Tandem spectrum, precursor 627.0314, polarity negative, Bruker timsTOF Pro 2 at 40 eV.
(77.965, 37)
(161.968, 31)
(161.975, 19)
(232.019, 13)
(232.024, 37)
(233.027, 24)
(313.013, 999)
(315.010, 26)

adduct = [2M-H]-
neutral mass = 314.0195
formula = C12H11FN2O3S2
fragments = 232.024 C12H7FNOS-; 77.965 NO2S-
smiles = NS(=O)(=O)c1ccc(CNC(=O)c2ccc(F)cc2)s1
name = 4-fluoro-N-[(5-sulfamoylthiophen-2-yl)methyl]benzamide
